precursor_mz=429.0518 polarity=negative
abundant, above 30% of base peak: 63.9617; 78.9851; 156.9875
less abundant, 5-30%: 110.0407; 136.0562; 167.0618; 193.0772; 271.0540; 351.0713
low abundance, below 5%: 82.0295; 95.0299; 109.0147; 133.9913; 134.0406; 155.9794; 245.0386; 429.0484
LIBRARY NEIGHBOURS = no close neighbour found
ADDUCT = [M-H]-
NEUTRAL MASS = 430.0588
FORMULA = C18H20ClFN2O3S2
SMILES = CS(=O)(=O)N(CC(=O)NCCSCc1cccc(Cl)c1)c1ccc(F)cc1
INSTRUMENT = Orbitrap ID-X, MSn scans merged into one pseudo-MS2
COLLISION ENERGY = stepped or merged NCE 15/20/40/60
